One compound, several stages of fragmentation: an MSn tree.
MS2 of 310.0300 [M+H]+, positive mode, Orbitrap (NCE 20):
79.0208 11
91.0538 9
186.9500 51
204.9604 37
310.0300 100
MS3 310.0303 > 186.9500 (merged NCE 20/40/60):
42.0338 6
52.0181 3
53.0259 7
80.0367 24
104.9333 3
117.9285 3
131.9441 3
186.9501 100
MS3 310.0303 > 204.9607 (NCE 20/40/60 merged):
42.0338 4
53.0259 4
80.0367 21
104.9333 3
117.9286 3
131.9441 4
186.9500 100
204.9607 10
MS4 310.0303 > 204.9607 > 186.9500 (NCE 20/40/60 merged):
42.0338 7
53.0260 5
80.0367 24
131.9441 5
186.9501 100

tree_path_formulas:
C11H13BrN5O+ -(C6H9N3)-> C5H4BrN2O+
1. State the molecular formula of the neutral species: C11H12BrN5O
2. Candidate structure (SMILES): Cc1cc(C)nc(NC(=O)c2nn(C)cc2Br)n1
3. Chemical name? 4-bromo-N-(4,6-dimethylpyrimidin-2-yl)-1-methyl-1H-pyrazole-3-carboxamide
